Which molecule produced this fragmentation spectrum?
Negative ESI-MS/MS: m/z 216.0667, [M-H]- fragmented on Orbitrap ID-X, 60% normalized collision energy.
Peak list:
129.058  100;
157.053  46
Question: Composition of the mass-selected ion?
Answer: C12H10NO3-
Question: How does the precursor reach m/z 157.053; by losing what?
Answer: C2H3O2
Question: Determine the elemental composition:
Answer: C12H11NO3
Question: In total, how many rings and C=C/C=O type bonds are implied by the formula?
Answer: 8
Question: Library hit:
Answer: 4-(3-methoxyphenyl)-1H-pyrrole-3-carboxylic acid
Question: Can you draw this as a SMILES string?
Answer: COc1cccc(-c2c[nH]cc2C(=O)O)c1
